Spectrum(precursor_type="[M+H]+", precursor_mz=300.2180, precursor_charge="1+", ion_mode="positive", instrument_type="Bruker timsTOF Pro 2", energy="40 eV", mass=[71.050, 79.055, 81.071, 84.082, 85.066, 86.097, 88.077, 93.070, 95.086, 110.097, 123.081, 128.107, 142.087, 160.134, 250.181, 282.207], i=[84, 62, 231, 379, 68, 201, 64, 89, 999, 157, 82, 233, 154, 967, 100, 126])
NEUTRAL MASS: 299.2097
FRAGMENTS: 160.134 C8H18NO2+, 95.086 C7H11+, 84.082 C5H10N+
FORMULA: C16H29NO4
RDBE: 3
SMILES: COCC1CN(C(=O)CC2(O)CCCCC2)CC(C)(C)O1
